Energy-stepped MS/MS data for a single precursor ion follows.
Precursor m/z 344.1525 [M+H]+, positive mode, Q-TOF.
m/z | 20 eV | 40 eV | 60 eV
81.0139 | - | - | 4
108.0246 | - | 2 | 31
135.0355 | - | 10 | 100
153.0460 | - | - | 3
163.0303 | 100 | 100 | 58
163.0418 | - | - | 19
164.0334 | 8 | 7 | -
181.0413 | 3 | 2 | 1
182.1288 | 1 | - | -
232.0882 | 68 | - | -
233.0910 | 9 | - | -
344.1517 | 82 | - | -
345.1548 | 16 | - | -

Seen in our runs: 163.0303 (C8H4FN2O+) tops the low-energy scan, 135.0355 (C7H4FN2+) tops the high-energy scan.
1. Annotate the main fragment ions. 232.0882 C12H11FN3O+, 163.0303 C8H4FN2O+, 135.0355 C7H4FN2+
2. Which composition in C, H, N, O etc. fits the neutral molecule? C17H18FN5O2
3. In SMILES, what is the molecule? c12nc[nH]c1cc(F)cc2C(=O)N1CCCC1c1noc(C(C)C)n1
4. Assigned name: 6-fluoro-4-{2-[5-(propan-2-yl)-1,2,4-oxadiazol-3-yl]pyrrolidine-1-carbonyl}-1H-1,3-benzodiazole
